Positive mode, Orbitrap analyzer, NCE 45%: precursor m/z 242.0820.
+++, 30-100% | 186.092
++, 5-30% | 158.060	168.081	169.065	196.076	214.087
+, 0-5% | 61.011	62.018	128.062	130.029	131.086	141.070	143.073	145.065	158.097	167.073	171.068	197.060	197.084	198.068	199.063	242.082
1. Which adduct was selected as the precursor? [M+H]+
2. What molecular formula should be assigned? C14H11NO3
3. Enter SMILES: C12=C(C(=O)C(=O)c3ccccc31)C(C)(C)C(=O)N2
